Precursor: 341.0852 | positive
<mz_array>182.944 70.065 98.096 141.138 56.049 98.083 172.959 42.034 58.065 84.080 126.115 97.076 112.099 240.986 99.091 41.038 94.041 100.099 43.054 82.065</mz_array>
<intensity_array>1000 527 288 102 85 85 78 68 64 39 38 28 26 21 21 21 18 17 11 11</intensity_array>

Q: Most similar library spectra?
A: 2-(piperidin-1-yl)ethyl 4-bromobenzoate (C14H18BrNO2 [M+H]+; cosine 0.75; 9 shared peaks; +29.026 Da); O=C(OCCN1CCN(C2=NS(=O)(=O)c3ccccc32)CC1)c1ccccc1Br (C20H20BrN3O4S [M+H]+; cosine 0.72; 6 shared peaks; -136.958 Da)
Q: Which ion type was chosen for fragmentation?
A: [M+H]+
Q: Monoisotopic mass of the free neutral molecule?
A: 340.0786
Q: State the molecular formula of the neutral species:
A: C15H21BrN2O2
Q: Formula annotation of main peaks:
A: 182.944 C7H4BrO+, 172.959 C6H6BrO+, 141.138 C8H17N2+, 98.096 C6H12N+, 98.083 C5H10N2+, 70.065 C4H8N+, 56.049 C3H6N+, 42.034 C2H4N+
Q: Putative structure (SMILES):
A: CC(CN1CCN(C)CC1)OC(=O)c1cccc(Br)c1
Q: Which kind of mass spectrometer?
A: Orbitrap ID-X
Q: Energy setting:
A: NCE 60
